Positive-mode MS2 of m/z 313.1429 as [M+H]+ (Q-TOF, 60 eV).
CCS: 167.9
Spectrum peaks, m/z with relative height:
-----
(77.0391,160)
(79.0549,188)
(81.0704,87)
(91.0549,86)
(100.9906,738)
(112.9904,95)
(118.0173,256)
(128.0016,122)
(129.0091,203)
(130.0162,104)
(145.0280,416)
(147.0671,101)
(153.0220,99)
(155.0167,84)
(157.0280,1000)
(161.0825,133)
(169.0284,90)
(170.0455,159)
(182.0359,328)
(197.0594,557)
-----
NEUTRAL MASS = 312.1353
PRECURSOR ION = C14H22ClN4O2+
FRAGMENTS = 145.0280 C4H6ClN4+; 79.0549 C6H7+; 77.0391 C6H5+
FORMULA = C14H21ClN4O2
RDBE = 6
GROUPS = alcohol, pyrrolidine, pyrimidine, aryl chloride
SMILES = C1CC(C)(O)C(C2CCCN2c2ncnc(N)c2Cl)CO1
NAME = 3-[1-(6-amino-5-chloropyrimidin-4-yl)pyrrolidin-2-yl]-4-methyloxan-4-ol
